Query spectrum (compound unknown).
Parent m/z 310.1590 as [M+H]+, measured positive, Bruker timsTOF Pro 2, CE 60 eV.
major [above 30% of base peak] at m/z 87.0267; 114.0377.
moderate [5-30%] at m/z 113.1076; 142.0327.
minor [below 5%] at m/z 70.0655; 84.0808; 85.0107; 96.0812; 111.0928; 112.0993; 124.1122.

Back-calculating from [M+H]+, 310.1590 - 1.0073 yields a neutral mass of 309.1517 Da.
Formula: C15H23N3O2S, +2.0 ppm, RDBE 6 (one of 27 candidates at 10 ppm).
Candidate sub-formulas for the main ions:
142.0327 C6H8NOS+, loss of C9H16N2O
114.0377 C5H8NS+, loss of C10H16N2O2
113.1076 C6H13N2+, loss of C9H11NO2S
Substructures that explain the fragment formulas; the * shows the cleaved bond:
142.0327 *Cn1c(C)c(C)sc1=O
The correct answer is 3-(2-{[1,3'-bipyrrolidin]-1'-yl}-2-oxoethyl)-4,5-dimethyl-2,3-dihydro-1,3-thiazol-2-one, C15H23N3O2S, SMILES Cc1sc(=O)n(CC(=O)N2CCC(N3CCCC3)C2)c1C.
Stereochemistry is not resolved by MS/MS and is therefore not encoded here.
